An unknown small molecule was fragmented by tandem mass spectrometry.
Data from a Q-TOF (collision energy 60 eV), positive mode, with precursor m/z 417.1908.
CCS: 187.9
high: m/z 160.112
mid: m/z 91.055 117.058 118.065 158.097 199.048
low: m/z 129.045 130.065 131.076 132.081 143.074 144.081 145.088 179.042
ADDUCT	[M+H]+
FORMULA	C22H23F3N4O
SMILES	CN(Cc1ccccc1N1CCCC1)C(=O)Cn1c(C(F)(F)F)nc2ccccc21
